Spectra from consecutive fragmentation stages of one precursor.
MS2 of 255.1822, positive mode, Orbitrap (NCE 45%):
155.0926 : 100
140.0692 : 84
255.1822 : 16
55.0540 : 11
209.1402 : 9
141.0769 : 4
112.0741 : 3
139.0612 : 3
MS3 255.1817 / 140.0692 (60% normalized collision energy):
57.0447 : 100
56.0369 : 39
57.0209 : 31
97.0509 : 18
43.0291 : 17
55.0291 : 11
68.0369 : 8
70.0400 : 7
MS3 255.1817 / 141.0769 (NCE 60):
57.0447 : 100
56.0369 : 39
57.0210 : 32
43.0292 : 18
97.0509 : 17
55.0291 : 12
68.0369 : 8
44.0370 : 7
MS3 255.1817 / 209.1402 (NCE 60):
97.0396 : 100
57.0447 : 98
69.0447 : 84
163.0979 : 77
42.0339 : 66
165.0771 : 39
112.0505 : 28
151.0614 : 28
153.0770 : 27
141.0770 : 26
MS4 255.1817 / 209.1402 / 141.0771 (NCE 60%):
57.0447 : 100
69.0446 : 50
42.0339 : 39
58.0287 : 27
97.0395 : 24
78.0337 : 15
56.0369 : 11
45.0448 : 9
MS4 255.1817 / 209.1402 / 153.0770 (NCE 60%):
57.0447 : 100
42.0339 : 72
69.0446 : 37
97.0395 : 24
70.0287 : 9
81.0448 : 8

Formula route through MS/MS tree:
C12H23N4O2+, minus C7H15O gives C5H8N4O+
C12H23N4O2+, minus C7H14O gives C5H9N4O+
C12H23N4O2+, minus C2H6O gives C10H17N4O+, minus C5H8 gives C5H9N4O+
C12H23N4O2+, minus C2H6O gives C10H17N4O+, minus C4H8 gives C6H9N4O+
- What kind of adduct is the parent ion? [M+H]+
- Molecular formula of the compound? C12H22N4O2
- Any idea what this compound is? Interferon receptor agonist
- Which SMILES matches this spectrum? CCCCC(CO)Nc1nc(NC)ncc1OC
